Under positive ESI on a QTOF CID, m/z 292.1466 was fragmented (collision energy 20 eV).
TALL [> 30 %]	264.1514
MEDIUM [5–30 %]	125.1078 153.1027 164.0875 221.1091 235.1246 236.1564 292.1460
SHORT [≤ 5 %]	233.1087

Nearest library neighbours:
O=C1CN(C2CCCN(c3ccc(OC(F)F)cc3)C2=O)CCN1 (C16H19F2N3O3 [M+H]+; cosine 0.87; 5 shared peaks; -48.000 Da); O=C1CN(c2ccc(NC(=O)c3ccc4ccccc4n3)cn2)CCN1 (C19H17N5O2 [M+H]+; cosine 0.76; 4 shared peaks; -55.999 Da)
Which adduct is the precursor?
[M+H]+
Anyone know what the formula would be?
C15H18FN3O2
Which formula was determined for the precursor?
C15H19FN3O2+
Annotated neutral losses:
CO (carbon monoxide) to 264.1514
Which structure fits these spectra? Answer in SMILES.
C1(N2CCNC(=O)C2)CCCN(c2ccccc2F)C1=O
